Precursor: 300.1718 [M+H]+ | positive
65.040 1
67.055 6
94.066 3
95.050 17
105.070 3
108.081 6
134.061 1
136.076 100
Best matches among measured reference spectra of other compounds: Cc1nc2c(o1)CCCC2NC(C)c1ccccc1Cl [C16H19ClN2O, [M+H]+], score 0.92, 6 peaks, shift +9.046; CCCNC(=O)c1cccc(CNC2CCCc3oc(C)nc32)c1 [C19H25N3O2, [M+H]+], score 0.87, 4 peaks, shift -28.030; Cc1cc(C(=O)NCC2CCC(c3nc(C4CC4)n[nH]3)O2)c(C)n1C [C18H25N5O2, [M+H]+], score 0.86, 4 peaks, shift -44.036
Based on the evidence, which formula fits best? C17H21N3O2
Give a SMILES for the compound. Cc1nc2c(o1)CCCC2NCc1ccc(CC(N)=O)cc1
Instrument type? Bruker timsTOF Pro 2
Which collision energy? 40 eV
CCS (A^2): 166.3
